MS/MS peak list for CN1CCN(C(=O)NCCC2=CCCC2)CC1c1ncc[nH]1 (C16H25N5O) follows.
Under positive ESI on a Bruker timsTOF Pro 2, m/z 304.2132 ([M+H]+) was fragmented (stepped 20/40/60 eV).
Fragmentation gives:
strong (>30%): 99.0924 [C5H11N2+] 167.1299 [C8H15N4+] 236.1762 [C13H22N3O+] 304.2133 [C16H26N5O+]
medium (5-30%): 97.0767 [C5H9N2+] 111.0562 [C5H7N2O+] 142.0984 [C6H12N3O+] 154.0985 [C7H12N3O+]
CCS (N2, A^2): 174.0
